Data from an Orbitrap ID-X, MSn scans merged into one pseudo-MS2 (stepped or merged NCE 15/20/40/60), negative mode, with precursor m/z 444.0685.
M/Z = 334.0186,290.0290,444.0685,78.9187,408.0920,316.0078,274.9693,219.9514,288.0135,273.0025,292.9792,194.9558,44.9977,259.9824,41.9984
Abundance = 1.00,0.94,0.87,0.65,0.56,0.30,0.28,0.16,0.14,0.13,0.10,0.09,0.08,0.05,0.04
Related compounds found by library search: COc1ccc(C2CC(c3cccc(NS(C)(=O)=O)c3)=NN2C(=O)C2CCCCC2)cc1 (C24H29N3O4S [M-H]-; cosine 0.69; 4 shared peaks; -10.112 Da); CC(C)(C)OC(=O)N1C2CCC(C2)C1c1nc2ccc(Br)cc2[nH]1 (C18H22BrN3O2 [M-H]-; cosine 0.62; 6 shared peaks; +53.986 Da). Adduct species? [M+Cl]-. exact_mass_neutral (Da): 409.1001. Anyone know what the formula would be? C18H24BrN3O3. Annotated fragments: 408.0920 C18H23BrN3O3-; 334.0186 C14H13BrN3O2-; 290.0290 C13H13BrN3-; 219.9514 C8H3BrN3-; 78.9187 Br-. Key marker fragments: 78.9187 = bromide; 41.9984 = cyanate. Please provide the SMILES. CC(C)(C)OC(=O)N1C2CCC(C2)C1C(=O)Nc1ccc(Br)cc1N.
